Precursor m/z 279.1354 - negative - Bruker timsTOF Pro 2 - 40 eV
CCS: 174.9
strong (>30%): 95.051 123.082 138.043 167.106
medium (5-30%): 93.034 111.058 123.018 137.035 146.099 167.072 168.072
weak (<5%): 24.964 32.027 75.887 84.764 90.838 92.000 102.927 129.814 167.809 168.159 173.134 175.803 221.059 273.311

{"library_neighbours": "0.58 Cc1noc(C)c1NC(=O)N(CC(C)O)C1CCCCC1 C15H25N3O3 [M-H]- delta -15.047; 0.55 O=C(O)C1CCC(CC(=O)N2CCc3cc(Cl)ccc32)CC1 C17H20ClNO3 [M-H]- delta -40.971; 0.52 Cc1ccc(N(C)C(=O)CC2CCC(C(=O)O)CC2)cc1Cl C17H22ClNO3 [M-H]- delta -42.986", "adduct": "[M-H]-", "neutral_mass": "280.1423", "candidate_formulas": "C14H26ClFS (-0.4 ppm), C14H20N2O4 (+1.3 ppm), C12H22F2N2OS (+2.1 ppm); 18 CHNOPSFCl formulas within 10 ppm", "formula": "C14H20N2O4", "fragments": "167.072 C9H11O3-, 138.043 C6H6N2O2-, 137.035 C6H5N2O2-, 123.082 C8H11O-, 111.058 C5H7N2O-, 95.051 C6H7O-, 93.034 C6H5O-", "smiles": "Cc1noc(C)c1NC(=O)CC1CCC(C(=O)O)CC1"}
